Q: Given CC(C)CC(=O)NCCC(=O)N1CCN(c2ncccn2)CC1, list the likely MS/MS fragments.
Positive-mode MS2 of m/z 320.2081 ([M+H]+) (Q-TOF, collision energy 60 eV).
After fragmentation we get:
72.044 3
79.029 9
80.050 7
81.045 2
85.065 3
95.061 9
96.056 6
106.041 3
120.057 3
122.072 100
133.064 6
148.088 29
149.086 8
165.114 7
CCS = 181.7
